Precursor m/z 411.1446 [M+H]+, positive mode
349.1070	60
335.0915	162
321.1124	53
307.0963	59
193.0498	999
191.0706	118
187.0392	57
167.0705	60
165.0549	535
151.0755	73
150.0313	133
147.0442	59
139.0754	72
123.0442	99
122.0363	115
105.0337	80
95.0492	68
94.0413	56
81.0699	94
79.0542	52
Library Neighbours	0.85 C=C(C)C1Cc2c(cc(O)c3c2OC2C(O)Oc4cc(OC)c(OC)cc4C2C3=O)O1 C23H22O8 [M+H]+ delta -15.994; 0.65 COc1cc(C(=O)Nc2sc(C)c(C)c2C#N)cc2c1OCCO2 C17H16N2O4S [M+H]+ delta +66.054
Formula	C23H22O7
Fragments	335.0915 C20H15O5+; 193.0498 C10H9O4+; 191.0706 C11H11O3+; 165.0549 C9H9O3+; 150.0313 C8H6O3+; 123.0442 C7H7O2+; 122.0363 C7H6O2+; 105.0337 C7H5O+
Instrument	Orbitrap ID-X
Collision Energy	60% (normalized)
